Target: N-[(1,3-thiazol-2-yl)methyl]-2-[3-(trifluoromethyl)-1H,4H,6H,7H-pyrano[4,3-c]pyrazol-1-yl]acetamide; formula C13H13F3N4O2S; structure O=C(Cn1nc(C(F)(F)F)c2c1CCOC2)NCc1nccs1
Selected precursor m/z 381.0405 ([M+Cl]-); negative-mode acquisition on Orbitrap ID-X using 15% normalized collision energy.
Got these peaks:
{"peaks": [[44.9978, 4], [150.0166, 8], [345.0639, 100, "C13H12F3N4O2S-"], [381.0409, 10]]}
